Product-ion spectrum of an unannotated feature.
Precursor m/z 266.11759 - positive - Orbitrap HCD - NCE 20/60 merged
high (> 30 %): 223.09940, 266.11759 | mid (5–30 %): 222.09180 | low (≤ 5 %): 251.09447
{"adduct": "[M+H]+", "neutral_mass": "265.1103", "precursor_ion": "C17H16NO2+", "fragments": "223.09940 C15H13NO+, 222.09180 C15H12NO+", "formula": "C17H15NO2", "rdbe": "11", "class": "Phenylquinolines", "groups": "phenol; methoxy; benzene ring; pyridine", "smiles": "COc1ccc2c(-c3ccc(O)c(C)c3)ccnc2c1"}
